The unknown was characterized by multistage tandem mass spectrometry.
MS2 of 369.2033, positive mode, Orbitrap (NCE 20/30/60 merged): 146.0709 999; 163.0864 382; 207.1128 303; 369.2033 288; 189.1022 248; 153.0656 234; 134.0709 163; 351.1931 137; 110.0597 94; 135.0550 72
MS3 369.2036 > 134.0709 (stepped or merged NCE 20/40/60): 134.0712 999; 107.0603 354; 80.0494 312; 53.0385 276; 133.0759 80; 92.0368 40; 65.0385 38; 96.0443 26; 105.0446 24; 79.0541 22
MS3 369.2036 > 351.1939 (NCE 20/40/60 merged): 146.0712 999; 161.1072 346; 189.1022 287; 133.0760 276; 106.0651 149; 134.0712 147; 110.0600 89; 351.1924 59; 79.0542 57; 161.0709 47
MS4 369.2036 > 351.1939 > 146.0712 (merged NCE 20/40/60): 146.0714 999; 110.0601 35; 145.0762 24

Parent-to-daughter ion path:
C19H25N6O2+ -(C12H17N3O2)-> C7H8N3+
C19H25N6O2+ -(H2O)-> C19H23N6O+ -(C11H15N3O)-> C8H8N3+
Adduct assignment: [M+H]+
Deduce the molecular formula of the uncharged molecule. C19H24N6O2
Assigned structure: C1(C)OC(C)Cc2c1nn(CC)c2C(=O)NCc1nnc2ccc(C)cn12
